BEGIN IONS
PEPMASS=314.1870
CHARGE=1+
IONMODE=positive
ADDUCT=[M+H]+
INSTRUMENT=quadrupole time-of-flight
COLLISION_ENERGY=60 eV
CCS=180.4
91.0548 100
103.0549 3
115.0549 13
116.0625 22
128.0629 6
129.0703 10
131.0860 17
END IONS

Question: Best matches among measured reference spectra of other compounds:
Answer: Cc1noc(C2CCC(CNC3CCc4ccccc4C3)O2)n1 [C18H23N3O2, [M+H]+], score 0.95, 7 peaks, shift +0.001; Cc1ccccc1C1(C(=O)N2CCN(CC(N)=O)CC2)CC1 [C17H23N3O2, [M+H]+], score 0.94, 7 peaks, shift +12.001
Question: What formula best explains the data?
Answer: C18H23N3O2
Question: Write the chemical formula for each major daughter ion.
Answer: 131.0860 C10H11+, 116.0625 C9H8+, 91.0548 C7H7+
Question: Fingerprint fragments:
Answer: 91.0548 = benzyl/tropylium
Question: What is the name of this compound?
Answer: 2-(5-ethyl-1,3,4-oxadiazol-2-yl)-4-(2-methyl-3-phenylprop-2-en-1-yl)morpholine
Question: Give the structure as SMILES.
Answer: CCc1nnc(C2CN(CC(C)=Cc3ccccc3)CCO2)o1
